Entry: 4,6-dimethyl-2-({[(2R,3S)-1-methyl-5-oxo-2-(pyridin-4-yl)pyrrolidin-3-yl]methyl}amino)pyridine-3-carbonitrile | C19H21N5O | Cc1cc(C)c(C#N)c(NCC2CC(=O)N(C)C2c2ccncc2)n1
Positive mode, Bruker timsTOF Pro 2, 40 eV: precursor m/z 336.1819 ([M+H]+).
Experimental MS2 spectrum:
+++ above 30% of base peak | 80.050 [C5H6N+]	110.061 [C6H8NO+]	130.066 [C9H8N+]	148.088 [C8H10N3+]	160.087 [C9H10N3+]	161.105	189.103 [C11H13N2O+]
++ 5-30% | 122.085 [C7H10N2+]	132.082 [C9H10N+]	146.061 [C9H8NO+]	147.092 [C9H11N2+]	158.061 [C10H8NO+]
